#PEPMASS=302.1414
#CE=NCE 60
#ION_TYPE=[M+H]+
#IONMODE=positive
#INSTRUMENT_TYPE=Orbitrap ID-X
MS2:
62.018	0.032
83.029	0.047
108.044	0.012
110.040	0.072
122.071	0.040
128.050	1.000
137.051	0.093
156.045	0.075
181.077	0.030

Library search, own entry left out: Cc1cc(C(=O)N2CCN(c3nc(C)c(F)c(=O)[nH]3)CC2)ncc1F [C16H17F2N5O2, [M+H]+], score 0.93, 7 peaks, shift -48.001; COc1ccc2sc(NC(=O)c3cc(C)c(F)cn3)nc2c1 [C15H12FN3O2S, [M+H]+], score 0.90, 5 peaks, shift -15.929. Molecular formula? C15H16FN5O. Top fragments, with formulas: 137.051 C7H6FN2+, 122.071 C6H8N3+, 110.040 C6H5FN+. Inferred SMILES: c1nc(C(=O)N2CCN(c3ncccn3)CC2)c(C)cc1F.
